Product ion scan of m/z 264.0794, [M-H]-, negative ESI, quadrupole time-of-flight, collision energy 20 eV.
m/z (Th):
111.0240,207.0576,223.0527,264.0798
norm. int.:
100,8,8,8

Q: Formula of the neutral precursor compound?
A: C12H12FN3O3
Q: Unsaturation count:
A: 8
Q: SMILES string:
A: c1cc(F)ccc1OC(C)C(=O)Nc1nonc1C
